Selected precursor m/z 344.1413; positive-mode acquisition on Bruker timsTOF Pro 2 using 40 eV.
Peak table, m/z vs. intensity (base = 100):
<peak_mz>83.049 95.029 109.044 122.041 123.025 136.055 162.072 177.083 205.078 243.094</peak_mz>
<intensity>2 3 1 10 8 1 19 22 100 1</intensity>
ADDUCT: [M+H]+
NEUTRAL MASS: 343.1332
PRECURSOR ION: C18H19FN3O3+
FRAGMENTS: 205.078 C11H10FN2O+, 177.083 C10H10FN2+, 95.029 C6H4F+
FORMULA: C18H18FN3O3
RDBE: 11
GROUPS: amide, benzene ring, aryl fluoride, alkyne
SMILES: c1(-c2nnc(C3(C)CN(C(=O)C(C)OCC#C)C3)o2)cccc(F)c1
NAME: 1-{3-[5-(3-fluorophenyl)-1,3,4-oxadiazol-2-yl]-3-methylazetidin-1-yl}-2-(prop-2-yn-1-yloxy)propan-1-one
